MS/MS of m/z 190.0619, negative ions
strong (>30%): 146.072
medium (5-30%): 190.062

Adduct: [M-H]-
Neutral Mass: 191.0695
Formula: C9H9N3O2
Fragments: 146.072 C8H8N3-
Groups: carboxylic acid; pyrazole; pyrimidine
Smiles: Cc1cc2ncc(C(=O)O)c(C)n2n1
Instrument: Orbitrap ID-X
Collision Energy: 15% (normalized)
